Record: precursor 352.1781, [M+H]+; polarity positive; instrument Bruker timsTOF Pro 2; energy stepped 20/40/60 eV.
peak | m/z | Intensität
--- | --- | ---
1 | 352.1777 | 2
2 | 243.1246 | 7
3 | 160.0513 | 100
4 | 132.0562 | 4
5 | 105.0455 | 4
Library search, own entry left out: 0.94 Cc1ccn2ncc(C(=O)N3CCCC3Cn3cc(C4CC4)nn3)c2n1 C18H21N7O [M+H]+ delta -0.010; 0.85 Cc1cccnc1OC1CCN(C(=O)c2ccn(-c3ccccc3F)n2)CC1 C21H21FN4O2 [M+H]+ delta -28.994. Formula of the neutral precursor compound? C19H21N5O2. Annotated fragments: 243.1246 C13H15N4O+, 160.0513 C8H6N3O+, 132.0562 C7H6N3+. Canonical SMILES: Cc1ccn2ncc(C(=O)N3CCC(Oc4ncccc4C)CC3)c2n1.
